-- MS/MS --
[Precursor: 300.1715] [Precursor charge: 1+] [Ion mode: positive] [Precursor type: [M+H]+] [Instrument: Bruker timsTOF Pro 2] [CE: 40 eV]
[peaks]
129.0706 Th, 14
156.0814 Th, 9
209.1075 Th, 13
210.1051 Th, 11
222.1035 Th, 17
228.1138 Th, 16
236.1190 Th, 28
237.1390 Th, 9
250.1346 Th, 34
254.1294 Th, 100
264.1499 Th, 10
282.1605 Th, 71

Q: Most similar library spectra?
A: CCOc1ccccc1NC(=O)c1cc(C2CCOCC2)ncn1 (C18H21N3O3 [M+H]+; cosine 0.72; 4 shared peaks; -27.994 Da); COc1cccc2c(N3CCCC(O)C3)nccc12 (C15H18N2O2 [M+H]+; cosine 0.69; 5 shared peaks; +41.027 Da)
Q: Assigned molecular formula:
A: C17H21N3O2
Q: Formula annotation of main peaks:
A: 282.1605 C17H20N3O+; 254.1294 C15H16N3O+; 250.1346 C16H16N3+; 236.1190 C15H14N3+; 228.1138 C13H14N3O+; 222.1035 C14H12N3+; 210.1051 C13H12N3+; 209.1075 C14H13N2+
Q: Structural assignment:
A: OCCc1ccccc1-c1cnc(N2CCCC(O)C2)nc1
Q: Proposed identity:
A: 1-{5-[2-(2-hydroxyethyl)phenyl]pyrimidin-2-yl}piperidin-3-ol
